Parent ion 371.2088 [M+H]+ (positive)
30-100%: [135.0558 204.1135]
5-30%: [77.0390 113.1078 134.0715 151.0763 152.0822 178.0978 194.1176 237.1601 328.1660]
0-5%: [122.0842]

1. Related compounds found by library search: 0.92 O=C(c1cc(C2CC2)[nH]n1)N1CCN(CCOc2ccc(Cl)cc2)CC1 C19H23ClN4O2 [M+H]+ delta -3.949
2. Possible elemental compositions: C16H34O7S (-2.7 ppm), C20H26N4O3 (+2.8 ppm), C17H36ClO4P (-6.6 ppm); 53 CHNOPSFCl formulas within 10 ppm
3. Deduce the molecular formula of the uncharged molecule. C20H26N4O3
4. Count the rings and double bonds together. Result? 10
5. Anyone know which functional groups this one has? amide, methoxy, tertiary amine, benzene ring, piperazine, pyrazole
6. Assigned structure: C(CN1CCN(C(=O)c2cc(C3CC3)[nH]n2)CC1)Oc1ccc(OC)cc1
7. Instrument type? Bruker timsTOF Pro 2
8. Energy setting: 40 eV
9. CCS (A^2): 201.8
